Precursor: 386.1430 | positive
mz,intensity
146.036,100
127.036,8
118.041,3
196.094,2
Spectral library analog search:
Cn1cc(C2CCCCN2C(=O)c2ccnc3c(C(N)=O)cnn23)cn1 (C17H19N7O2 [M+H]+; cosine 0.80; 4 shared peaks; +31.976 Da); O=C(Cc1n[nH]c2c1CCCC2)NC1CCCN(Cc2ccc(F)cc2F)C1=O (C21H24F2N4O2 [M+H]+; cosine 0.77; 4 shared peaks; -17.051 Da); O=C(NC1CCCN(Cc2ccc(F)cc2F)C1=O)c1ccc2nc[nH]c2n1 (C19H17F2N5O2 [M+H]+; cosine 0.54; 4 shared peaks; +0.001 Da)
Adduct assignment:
[M+H]+
What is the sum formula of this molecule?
C19H17F2N5O2
Write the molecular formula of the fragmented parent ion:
C19H18F2N5O2+
Assign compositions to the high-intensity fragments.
127.036 C7H5F2+
List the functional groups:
amide, lactam, benzene ring, pyrazole, pyrimidine, aryl fluoride
Putative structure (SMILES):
c1nn2cccnc2c1C(=O)NC1CCCN(Cc2ccc(F)cc2F)C1=O
Instrument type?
Bruker timsTOF Pro 2
Which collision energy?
40 eV
CCS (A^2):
187.3
